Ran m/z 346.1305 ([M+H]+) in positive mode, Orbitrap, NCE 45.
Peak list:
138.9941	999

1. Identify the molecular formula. C18H20ClN3O2
2. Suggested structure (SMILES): O=C(c1ccccc1Cl)N1CCCC(Cc2nc(C3CC3)no2)C1
